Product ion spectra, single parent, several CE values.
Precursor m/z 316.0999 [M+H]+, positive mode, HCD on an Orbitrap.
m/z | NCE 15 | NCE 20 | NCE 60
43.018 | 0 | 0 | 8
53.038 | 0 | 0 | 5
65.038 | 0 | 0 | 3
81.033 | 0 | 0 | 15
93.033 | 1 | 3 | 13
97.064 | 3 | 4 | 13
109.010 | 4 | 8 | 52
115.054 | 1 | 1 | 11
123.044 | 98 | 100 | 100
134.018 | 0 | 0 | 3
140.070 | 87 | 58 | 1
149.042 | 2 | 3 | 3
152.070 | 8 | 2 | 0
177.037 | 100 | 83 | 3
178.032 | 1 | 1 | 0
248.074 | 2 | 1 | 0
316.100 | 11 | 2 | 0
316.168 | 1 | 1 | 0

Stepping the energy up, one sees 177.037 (C10H9OS+) lose its lead to 123.044 (C7H7O2+).
Question: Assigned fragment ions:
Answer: 177.037 C10H9OS+; 140.070 C7H10NO2+; 123.044 C7H7O2+; 109.010 C6H5S+; 97.064 C6H9O+; 93.033 C6H5O+; 81.033 C5H5O+
Question: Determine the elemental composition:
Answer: C17H17NO3S
Question: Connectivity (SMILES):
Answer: c1ccc(C(CNC(=O)c2cc(C)oc2C)c2ccsc2)o1
Question: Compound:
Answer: N-[2-(furan-2-yl)-2-(thiophen-3-yl)ethyl]-2,5-dimethylfuran-3-carboxamide
